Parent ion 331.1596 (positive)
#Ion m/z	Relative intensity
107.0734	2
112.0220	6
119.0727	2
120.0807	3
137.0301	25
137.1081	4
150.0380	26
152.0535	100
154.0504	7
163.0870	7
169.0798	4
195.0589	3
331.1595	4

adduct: [M+H]+
formula: C17H22N4OS
fragments: 152.0535 C8H10NS+; 150.0380 C8H8NS+; 137.0301 C7H7NS+
smiles: Cc1ccc(CCNC(=O)NC(c2ncc(C)s2)C2CC2)cn1
instrument: Bruker timsTOF Pro 2
collision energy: 20/40/60 eV combined
ccs: 173.2
